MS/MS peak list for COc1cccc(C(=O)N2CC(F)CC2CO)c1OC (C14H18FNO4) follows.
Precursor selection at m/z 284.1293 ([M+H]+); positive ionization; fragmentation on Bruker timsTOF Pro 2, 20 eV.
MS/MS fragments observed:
big peaks, 30-100% at m/z 165.0548 [C9H9O3+].
mid-size peaks, 5-30% at m/z 102.0717 [C5H9FN+].
small peaks, 0-5% at m/z 284.1292 [C14H19FNO4+].
